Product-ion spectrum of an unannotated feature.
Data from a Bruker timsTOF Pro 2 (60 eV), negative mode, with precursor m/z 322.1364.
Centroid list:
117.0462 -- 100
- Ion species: [M-H]-
- what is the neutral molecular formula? C19H18FN3O
- SMILES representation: c1ccc2c(c1)ncn2CCNC(=O)C1(c2ccc(F)cc2)CC1
